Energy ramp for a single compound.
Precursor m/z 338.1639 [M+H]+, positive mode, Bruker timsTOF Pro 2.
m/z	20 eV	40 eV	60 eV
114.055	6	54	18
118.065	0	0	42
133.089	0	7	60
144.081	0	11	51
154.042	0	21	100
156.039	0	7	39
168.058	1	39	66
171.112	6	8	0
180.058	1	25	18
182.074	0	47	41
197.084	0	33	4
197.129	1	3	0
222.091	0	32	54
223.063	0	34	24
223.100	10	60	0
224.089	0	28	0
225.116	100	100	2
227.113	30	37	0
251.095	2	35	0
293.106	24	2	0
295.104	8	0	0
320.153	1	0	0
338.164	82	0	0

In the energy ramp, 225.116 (C12H18ClN2+) starts as the base peak and 154.042 (C8H9ClN+) ends as it.
1. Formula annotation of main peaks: 293.106 C15H18ClN2O2+, 251.095 C13H16ClN2O+, 225.116 C12H18ClN2+, 223.100 C12H16ClN2+, 223.063 C11H12ClN2O+, 197.084 C10H14ClN2+, 182.074 C10H13ClN+, 180.058 C10H11ClN+
2. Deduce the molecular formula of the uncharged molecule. C17H24ClN3O2
3. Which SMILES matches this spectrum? CCNC(=O)CC(=O)N1CCCN(c2cccc(Cl)c2C)CC1
